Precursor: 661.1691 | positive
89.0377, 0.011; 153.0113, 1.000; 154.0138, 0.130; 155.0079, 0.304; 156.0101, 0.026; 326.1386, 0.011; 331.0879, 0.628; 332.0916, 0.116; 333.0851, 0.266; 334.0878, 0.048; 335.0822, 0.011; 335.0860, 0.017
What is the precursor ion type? [2M+H]+. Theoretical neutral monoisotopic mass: 330.0805. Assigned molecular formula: C14H19ClN2O3S. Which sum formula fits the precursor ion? C28H39Cl2N4O6S2+. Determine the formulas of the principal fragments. 331.0879 C14H20ClN2O3S+. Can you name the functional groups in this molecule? amide, sulfonamide, benzene ring, aryl chloride. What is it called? 2-chloro-N-cyclopropyl-N-(2-methanesulfonamidoethyl)-4-methylbenzamide. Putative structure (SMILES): C(CN(C(=O)c1ccc(C)cc1Cl)C1CC1)NS(C)(=O)=O. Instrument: Bruker timsTOF Pro 2. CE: 20/40/60 eV combined. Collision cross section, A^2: 237.1.
